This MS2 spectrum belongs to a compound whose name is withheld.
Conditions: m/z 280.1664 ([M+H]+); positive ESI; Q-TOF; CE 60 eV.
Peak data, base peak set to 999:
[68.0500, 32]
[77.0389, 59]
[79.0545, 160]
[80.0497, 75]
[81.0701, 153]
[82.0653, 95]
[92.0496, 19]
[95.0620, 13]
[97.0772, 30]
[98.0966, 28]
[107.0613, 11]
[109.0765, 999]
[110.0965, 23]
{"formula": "C14H21N3O3", "smiles": "Cc1cc(C)n(CC(=O)NC2(C(=O)O)CCCCC2)n1"}
